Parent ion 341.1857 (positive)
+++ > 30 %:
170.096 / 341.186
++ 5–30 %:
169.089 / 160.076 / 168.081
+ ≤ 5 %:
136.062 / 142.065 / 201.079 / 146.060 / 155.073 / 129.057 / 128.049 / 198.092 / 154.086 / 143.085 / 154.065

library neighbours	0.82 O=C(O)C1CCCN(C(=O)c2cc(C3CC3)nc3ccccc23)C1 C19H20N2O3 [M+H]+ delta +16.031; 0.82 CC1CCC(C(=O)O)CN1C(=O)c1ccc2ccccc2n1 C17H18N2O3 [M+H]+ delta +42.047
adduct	[M+H]+
neutral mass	340.1787
candidate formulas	C10H22F2N8O3 (+0.4 ppm), C20H24N2O3 (-0.8 ppm), C12H26ClFN6O2 (-1.6 ppm), C15H27F3N2OS (-3.5 ppm), C13H21FN8O2 (+3.7 ppm); 19 CHNOPSFCl formulas within 5 ppm
formula	C20H24N2O3
fragments	170.096 C12H12N+, 169.089 C12H11N+, 168.081 C12H10N+
instrument	Orbitrap ID-X
collision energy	NCE 20/60 merged
